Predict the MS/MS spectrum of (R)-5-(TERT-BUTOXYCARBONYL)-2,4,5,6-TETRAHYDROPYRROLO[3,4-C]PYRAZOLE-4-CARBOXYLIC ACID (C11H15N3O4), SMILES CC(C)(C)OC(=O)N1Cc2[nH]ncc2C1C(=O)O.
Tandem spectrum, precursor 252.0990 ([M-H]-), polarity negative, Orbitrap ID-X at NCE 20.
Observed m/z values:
- 30-100%: 106.0408 [C5H4N3-], 252.0989 [C11H14N3O4-]
- 5-30%: 73.0655 [C4H9O-], 134.0358 [C6H4N3O-], 152.0462 [C6H6N3O2-], 208.1089 [C10H14N3O2-]
- 0-5%: 108.0564 [C5H6N3-]
